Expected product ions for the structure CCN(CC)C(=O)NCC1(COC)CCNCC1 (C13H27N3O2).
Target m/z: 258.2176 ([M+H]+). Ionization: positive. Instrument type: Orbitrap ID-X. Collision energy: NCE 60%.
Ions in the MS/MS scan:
> 30 %: 153.1021 [C8H13N2O+]. 5–30 %: 42.0339 [C2H4N+]	44.0131 [CH2NO+]	44.0495 [C2H6N+]	55.0542 [C4H7+]	72.0443 [C3H6NO+]	74.0963 [C4H12N+]	79.0541 [C6H7+]	81.0698 [C6H9+]	82.0650 [C5H8N+]	110.0963 [C7H12N+]	142.1225 [C8H16NO+]	185.1283 [C9H17N2O2+]. ≤ 5 %: 56.0495 [C3H6N+]	68.0494 [C4H6N+]	69.0573 [C4H7N+]	88.0392	100.0756 [C5H10NO+]	108.0806 [C7H10N+]	125.0708.
